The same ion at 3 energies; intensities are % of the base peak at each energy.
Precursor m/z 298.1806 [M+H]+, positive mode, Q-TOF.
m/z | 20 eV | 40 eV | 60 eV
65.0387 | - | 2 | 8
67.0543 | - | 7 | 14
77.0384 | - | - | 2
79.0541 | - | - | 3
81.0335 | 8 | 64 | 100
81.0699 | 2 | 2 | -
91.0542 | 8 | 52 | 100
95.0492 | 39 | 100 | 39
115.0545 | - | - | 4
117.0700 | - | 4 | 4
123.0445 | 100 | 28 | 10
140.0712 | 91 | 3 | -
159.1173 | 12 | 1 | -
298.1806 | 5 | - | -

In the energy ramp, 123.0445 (C7H7O2+) starts as the base peak and 91.0542 (C7H7+) ends as it.
Annotated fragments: 159.1173 C12H15+; 140.0712 C7H10NO2+; 123.0445 C7H7O2+; 95.0492 C6H7O+; 91.0542 C7H7+; 81.0335 C5H5O+; 67.0543 C5H7+. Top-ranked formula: C19H23NO2. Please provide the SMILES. O=C(CCc1ccoc1)NC1(Cc2ccccc2)CCCC1.
